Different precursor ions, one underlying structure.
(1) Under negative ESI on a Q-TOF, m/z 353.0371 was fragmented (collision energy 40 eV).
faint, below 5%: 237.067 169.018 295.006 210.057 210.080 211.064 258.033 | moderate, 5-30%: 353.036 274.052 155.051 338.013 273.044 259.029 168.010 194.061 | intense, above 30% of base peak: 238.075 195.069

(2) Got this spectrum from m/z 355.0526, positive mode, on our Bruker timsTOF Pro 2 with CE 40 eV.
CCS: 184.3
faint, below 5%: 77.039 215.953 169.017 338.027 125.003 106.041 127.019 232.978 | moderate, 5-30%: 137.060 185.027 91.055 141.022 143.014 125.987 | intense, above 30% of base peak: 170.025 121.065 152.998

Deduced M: 354.0444 from 353.0371 as [M-H]-; 354.0453 from 355.0526 as [M+H]+.
formula	C15H15ClN2O4S
fragments	from the [M-H]- precursor, 338.013 C14H11ClN2O4S-, 295.006 C13H10ClNO3S-, 274.052 C14H12NO3S-, 169.018 C7H6ClN2O-
smiles	NC(=O)c1ccc(NS(=O)(=O)c2ccc(OC)cc2C)cc1Cl
